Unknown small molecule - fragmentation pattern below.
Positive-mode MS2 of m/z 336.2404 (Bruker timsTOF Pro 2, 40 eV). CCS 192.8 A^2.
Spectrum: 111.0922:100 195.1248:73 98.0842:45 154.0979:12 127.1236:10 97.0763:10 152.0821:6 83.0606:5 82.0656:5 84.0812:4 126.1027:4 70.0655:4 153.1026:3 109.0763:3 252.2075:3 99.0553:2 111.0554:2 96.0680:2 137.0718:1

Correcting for [M+H]+, the parent compound comes out at 336.2404 - 1.0073 = 335.2331 Da.
Mass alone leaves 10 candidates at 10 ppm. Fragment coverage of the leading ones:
C15H34N3O3P -2.0 ppm, 90%
C17H29N5O2 +3.0 ppm, 100%
C12H30ClN9 +5.5 ppm, 92%
C12H27F2N9 -7.8 ppm, 75%
The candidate C17H29N5O2 wins on explained fragment intensity; error +3.0 ppm, RDBE 6.
Annotated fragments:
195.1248 C9H15N4O+, loss of C8H15NO
154.0979 C7H12N3O+, loss of C10H18N2O
152.0821 C7H10N3O+, loss of C10H20N2O
127.1236 C7H15N2+, loss of C10H15N3O2
111.0922 C6H11N2+, loss of C11H19N3O2
98.0842 C5H10N2+, loss of C12H20N3O2
97.0763 C5H9N2+, loss of C12H21N3O2
Verdict: Cc1noc(CN2CCN(CCC(=O)NC3CCCCC3)CC2)n1 (formula C17H29N5O2).
